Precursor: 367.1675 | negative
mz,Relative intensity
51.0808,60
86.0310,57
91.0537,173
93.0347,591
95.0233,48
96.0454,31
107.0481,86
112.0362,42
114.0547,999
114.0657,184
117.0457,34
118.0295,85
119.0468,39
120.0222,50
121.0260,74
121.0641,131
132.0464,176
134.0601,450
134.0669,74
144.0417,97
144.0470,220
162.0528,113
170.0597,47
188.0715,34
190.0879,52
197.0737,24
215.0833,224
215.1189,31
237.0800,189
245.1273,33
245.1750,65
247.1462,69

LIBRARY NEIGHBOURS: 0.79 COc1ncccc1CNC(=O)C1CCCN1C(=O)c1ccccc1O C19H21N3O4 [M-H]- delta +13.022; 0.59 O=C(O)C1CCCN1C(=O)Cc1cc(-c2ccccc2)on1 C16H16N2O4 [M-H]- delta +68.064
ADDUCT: [M-H]-
FORMULA: C21H24N2O4
FRAGMENTS: 215.0833 C12H11N2O2-, 134.0601 C8H8NO-, 93.0347 C6H5O-
SMILES: COc1cc(C)ccc1CNC(=O)C1CCCN1C(=O)c1ccccc1O
INSTRUMENT: Bruker timsTOF Pro 2
COLLISION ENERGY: 60 eV
CCS: 188.9
